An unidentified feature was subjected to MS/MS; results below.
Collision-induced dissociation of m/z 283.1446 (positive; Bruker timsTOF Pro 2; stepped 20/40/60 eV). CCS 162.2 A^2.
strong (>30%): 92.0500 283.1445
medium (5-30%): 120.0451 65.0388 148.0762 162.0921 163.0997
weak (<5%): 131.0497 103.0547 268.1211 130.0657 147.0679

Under [M+H]+, neutral M equals 283.1446 - 1.0073 = 282.1373 Da.
For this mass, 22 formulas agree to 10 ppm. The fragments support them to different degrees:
C10H18N8S -0.7 ppm, 74%
C17H18N2O2 +1.8 ppm, 100%
C14H19FN2O3 -2.3 ppm, 99%
C12H19ClN6 +4.8 ppm, 100%
C10H15FN8O +7.2 ppm, 100%
Tie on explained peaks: C17H18N2O2 vs C12H19ClN6. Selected C17H18N2O2 at +1.8 ppm, RDBE 10.
Major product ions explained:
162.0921 C10H12NO+, loss of C7H7NO
148.0762 C9H10NO+, loss of C8H9NO
120.0451 C7H6NO+, loss of C10H13NO
92.0500 C6H6N+, loss of C11H13NO2
65.0388 C5H5+, loss of C12H14N2O2
Q: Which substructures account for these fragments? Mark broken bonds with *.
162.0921 *N1CCCc2cccc(OC)c21
148.0762 *Oc1cccc2c1N(*)CCC2
120.0451 *C(=O)c1cccc(C)n1
92.0500 *c1cccc(C)n1
Taken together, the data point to 8-methoxy-1-(6-methylpyridine-2-carbonyl)-1,2,3,4-tetrahydroquinoline (C17H18N2O2; COc1cccc2c1N(C(=O)c1cccc(C)n1)CCC2).
